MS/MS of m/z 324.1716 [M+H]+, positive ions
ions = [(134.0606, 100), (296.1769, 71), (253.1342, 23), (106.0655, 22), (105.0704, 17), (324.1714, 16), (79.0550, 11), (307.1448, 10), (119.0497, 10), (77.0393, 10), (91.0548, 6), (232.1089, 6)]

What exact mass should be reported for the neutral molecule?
323.1634
Which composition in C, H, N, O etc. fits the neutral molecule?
C19H21N3O2
Main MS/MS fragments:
296.1769 C18H22N3O+, 253.1342 C16H17N2O+, 134.0606 C8H8NO+
Q: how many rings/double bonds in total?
11
Best-matching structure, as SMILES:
Cc1ccccc1C1C(=O)NCCN1Cc1cccc(C(N)=O)c1
Which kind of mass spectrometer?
Bruker timsTOF Pro 2
Collision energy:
20/40/60 eV combined
Collision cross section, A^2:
179.7
